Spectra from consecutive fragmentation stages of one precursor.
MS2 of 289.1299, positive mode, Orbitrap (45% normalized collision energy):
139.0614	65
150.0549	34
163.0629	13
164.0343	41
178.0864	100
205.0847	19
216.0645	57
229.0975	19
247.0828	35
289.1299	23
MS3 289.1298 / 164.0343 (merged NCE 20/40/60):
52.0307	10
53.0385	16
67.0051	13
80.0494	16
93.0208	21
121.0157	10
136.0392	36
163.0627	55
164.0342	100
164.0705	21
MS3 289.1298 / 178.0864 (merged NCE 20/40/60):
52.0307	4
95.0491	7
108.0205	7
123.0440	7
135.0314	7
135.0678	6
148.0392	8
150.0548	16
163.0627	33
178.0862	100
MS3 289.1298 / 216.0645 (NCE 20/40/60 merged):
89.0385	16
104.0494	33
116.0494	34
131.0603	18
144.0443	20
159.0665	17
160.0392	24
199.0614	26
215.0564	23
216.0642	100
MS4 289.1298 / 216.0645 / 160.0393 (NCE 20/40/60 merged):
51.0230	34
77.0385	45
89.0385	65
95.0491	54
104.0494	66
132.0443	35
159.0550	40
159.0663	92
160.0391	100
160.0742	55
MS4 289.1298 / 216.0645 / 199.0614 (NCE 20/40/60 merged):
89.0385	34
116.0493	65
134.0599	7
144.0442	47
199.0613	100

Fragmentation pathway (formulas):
C14H17N4O3+, minus C6H11N3 gives C8H6NO3+
C14H17N4O3+, minus C4H5N3O gives C10H12NO2+
Adduct	[M+H]+
Formula	C14H16N4O3
Smiles	COc1ccc2c(c1)N(C(=O)c1cnnn1C)CC(C)O2
